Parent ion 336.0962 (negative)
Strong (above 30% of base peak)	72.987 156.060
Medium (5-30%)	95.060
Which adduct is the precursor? [M-H]-
What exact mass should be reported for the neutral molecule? 337.1031
Possible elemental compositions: C14H19N5OS2 (+1.1 ppm), C11H15ClF3N7 (+1.5 ppm), C12H20ClN3O6 (-1.7 ppm), C11H17F2N5O3S (+4.3 ppm); 71 CHNOPSFCl formulas within 10 ppm
Top-ranked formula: C14H19N5OS2
What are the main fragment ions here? 156.060 C6H10N3S-; 95.060 C5H7N2-
Functional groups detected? urea; thiazole
Molecular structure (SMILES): C1CC1C(NC(=O)Nc1nnc(CCCC)s1)c1nccs1
Compound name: 3-(5-butyl-1,3,4-thiadiazol-2-yl)-1-[cyclopropyl(1,3-thiazol-2-yl)methyl]urea
Which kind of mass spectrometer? Bruker timsTOF Pro 2
Energy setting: 40 eV
Collision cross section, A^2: 189.1
